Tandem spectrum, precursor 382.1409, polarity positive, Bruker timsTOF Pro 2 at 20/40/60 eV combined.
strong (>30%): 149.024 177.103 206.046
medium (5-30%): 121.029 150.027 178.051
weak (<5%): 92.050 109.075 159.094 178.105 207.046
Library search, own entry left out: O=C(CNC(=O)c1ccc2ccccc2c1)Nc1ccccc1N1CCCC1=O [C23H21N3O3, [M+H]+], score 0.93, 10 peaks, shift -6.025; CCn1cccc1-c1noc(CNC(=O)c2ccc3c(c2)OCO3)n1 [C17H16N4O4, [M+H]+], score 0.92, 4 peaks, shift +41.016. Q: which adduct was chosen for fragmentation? [M+H]+. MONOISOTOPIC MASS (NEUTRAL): 381.1325. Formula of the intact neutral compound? C20H19N3O5. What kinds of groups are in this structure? amide; lactam; benzene ring. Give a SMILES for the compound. O=C(CNC(=O)c1ccc2c(c1)OCO2)Nc1cccc(N2CCCC2=O)c1.
